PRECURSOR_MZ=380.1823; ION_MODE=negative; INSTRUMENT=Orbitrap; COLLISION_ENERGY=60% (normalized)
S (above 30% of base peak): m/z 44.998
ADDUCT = [M+HCOO]-
NEUTRAL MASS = 335.1845
CANDIDATE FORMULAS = C15H27F2N3OS (-0.6 ppm), C17H25N3O4 (-1.2 ppm), C12H26ClN7O2 (+1.3 ppm), C12H25F4N3O3 (+2.7 ppm), C10H25N9O2S (-3.3 ppm); 14 CHNOPSFCl formulas within 5 ppm
FORMULA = C17H25N3O4
RDBE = 7
GROUPS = amide, alcohol, urea, piperidine, furan
SMILES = O=C(NC1CCC(O)CC1)NC1CCN(C(=O)c2ccco2)CC1
